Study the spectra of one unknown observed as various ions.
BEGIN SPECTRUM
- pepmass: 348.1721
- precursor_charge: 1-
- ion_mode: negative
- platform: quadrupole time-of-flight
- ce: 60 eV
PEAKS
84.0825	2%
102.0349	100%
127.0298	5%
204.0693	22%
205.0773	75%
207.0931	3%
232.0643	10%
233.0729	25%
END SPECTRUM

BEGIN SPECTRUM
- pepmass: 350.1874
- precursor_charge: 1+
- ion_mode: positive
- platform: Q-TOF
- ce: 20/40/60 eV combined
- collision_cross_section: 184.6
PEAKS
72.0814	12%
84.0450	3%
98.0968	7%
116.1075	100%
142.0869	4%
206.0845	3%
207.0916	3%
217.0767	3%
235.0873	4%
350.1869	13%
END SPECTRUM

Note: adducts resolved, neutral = 349.1794 from 348.1721 as [M-H]-; 349.1801 from 350.1874 as [M+H]+.
What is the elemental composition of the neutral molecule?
C21H23N3O2
Exercise: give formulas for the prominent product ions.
from the [M+H]+ precursor, 235.0873 C15H11N2O+; 142.0869 C7H12NO2+; 116.1075 C6H14NO+; 98.0968 C6H12N+; 72.0814 C4H10N+
Structure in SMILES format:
CC1CN(C(=O)Nc2c(-c3ccccc3)[nH]c3ccccc23)CCCO1
